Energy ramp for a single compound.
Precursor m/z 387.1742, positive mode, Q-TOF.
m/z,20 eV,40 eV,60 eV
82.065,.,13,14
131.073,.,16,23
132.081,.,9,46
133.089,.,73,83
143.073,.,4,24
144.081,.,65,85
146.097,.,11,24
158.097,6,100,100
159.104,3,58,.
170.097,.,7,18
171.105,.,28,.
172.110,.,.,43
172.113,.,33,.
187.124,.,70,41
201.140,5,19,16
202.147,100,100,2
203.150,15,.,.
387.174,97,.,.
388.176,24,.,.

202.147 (C13H18N2+) dominates at low energy and 158.097 (C11H12N+) at high energy.
{"adduct": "[M+H]+", "fragments": "202.147 C13H18N2+; 201.140 C13H17N2+; 187.124 C12H15N2+; 172.113 C12H14N+; 171.105 C12H13N+; 170.097 C12H12N+; 158.097 C11H12N+; 146.097 C10H12N+", "formula": "C21H26N2O3S", "smiles": "COc1ccc(C)cc1S(=O)(=O)N1c2ccc(C)cc2C2CN(C)CCC21"}
